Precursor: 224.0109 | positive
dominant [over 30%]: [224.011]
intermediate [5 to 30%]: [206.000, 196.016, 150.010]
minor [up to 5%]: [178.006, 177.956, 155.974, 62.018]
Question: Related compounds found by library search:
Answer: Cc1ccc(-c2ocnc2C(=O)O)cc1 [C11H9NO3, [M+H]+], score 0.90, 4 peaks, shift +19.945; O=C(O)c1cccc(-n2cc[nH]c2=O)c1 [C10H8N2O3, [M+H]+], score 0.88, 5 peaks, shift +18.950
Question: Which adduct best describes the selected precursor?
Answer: [M+H]+
Question: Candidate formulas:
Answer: C10H6ClNO3 (0.0 ppm), C9H6NO4P (+0.8 ppm), C6H4F3N3OS (+4.1 ppm), C5H9ClF3NOS (-4.1 ppm), C6H7FNO5P (-4.3 ppm); 11 CHNOPSFCl formulas within 5 ppm
Question: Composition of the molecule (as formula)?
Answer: C10H6ClNO3
Question: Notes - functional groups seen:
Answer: carboxylic acid, benzene ring, aryl chloride
Question: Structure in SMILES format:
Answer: O=C(O)c1ncoc1-c1ccccc1Cl
Question: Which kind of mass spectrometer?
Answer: Orbitrap ID-X
Question: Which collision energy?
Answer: NCE 20%
